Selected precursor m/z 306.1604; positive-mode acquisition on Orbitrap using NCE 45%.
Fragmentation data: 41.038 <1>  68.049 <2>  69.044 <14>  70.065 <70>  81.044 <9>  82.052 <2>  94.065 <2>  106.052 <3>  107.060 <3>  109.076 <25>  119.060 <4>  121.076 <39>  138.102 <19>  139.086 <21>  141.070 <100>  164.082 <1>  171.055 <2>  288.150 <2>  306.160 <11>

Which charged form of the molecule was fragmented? [M+H]+
Chemical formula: C19H19N3O
Can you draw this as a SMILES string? O=C(Cc1cccc2ccccc12)N1CC(Cn2ccnc2)C1
